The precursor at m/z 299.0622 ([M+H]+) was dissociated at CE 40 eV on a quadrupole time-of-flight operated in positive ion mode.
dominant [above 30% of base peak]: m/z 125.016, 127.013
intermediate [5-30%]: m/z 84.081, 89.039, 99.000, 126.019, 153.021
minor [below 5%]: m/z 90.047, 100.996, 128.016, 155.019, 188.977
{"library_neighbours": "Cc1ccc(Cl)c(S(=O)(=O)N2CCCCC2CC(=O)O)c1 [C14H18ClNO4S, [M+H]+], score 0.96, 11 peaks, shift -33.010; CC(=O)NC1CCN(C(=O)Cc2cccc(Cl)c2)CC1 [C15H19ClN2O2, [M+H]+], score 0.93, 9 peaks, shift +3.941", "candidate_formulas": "C10H18O6S2 (+1.5 ppm), C13H15ClN2O2S (+2.2 ppm), C12H15N2O3PS (+2.8 ppm), C14H16ClO3P (+7.9 ppm); 63 CHNOPSFCl formulas within 10 ppm", "formula": "C13H15ClN2O2S", "fragments": "125.016 C7H6Cl+; 89.039 C7H5+; 84.081 C5H10N+", "diagnostic_ions": "125.016 = chlorobenzyl", "smiles": "Cc1ccc(Cl)c(S(=O)(=O)N(C)C2(C#N)CCC2)c1"}
